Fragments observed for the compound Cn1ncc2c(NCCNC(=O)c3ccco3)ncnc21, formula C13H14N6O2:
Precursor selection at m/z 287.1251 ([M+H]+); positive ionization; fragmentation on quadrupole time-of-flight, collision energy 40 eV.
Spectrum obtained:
**big peaks (above 30% of base peak)** 95.013 [C5H3O2+]	138.055 [C7H8NO2+]	176.094 [C8H10N5+]
**mid-size peaks (5-30%)** 150.078 [C6H8N5+]	133.051 [C6H5N4+]
**small peaks (below 5%)** 269.115 [C13H13N6O+]	149.083
Collision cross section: 164.7
